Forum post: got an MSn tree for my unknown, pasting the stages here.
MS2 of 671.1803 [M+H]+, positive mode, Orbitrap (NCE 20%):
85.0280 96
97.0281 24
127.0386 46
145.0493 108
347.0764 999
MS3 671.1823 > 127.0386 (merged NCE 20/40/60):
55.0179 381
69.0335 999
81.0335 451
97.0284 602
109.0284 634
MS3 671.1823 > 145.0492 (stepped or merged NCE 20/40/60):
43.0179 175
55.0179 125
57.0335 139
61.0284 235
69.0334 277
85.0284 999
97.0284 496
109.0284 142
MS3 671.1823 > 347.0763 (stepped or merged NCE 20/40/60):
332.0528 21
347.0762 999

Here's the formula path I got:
C29H35O18+ -(C23H28O15)-> C6H7O3+
C29H35O18+ -(C23H26O14)-> C6H9O4+
C29H35O18+ -(C12H20O10)-> C17H15O8+
Q: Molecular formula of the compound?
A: C29H34O18
Q: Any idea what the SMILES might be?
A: COc1cc(-c2oc3cc(O)c(OC)c(O)c3c(=O)c2OC2OC(COC3OC(CO)C(O)C(O)C3O)C(O)C(O)C2O)ccc1O
Q: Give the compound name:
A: Spinacetin 3-gentiobioside
Q: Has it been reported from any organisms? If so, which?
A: Spinacia oleracea
